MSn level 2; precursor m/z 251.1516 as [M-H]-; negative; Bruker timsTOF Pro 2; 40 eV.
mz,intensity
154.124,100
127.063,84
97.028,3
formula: C12H20N4O2
smiles: CC1CCC(C(=O)N(C)Cc2n[nH]c(=O)[nH]2)CC1
